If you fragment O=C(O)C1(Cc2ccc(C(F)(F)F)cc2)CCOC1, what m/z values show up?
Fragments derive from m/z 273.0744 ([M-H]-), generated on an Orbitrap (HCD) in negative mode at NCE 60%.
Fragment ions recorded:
major [>30%]: 159.0420 [C8H6F3-]. moderate [5-30%]: 104.9951, 139.0548 [C11H7-].
